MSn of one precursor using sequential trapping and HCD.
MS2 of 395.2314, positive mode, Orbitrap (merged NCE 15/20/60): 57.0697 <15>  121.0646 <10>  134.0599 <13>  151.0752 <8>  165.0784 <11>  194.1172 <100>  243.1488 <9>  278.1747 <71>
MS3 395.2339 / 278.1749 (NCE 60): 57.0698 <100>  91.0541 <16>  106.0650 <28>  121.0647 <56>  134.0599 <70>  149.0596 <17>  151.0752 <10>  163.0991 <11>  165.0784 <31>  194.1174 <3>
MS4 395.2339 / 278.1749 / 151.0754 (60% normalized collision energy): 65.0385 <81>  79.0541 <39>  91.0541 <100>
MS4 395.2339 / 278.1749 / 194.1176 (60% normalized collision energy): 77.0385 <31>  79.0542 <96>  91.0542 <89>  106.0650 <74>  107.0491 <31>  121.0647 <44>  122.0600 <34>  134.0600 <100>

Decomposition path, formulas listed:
C24H31N2O3+, minus C8H7N gives C16H24NO3+, minus C7H13NO gives C9H11O2+
C24H31N2O3+, minus C8H7N gives C16H24NO3+, minus C5H8O gives C11H16NO2+
adduct	[M+H]+
formula	C24H30N2O3
smiles	CCOc1ccc(C(CNC(=O)CC(C)C)c2c[nH]c3ccccc23)cc1OC
